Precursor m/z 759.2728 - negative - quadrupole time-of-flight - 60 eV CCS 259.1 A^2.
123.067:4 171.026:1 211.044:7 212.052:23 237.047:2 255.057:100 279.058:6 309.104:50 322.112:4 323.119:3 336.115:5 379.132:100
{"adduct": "[2M-H]-", "formula": "C19H17FN6O2", "groups": "amide; benzene ring; aryl fluoride", "smiles": "CCCC(NC(=O)c1ccc2noc(-c3ccc(F)cc3)c2c1)c1nnn[nH]1"}
